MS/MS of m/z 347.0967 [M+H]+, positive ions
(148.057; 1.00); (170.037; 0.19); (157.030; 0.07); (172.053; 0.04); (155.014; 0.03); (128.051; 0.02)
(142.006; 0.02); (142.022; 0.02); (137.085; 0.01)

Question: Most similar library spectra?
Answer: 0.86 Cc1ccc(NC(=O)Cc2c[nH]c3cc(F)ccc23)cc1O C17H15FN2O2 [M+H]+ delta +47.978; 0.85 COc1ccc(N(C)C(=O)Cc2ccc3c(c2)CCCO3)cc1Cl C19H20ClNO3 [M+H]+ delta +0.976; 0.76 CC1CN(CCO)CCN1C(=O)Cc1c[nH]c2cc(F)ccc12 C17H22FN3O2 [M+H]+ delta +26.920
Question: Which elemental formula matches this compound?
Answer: C18H16ClFN2O2
Question: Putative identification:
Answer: N-(3-chloro-4-methoxyphenyl)-2-(6-fluoro-1H-indol-3-yl)-N-methylacetamide
Question: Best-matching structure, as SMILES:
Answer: COc1ccc(N(C)C(=O)Cc2c[nH]c3cc(F)ccc23)cc1Cl
Question: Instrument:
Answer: Bruker timsTOF Pro 2
Question: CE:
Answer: 40 eV
Question: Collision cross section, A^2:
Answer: 184.0
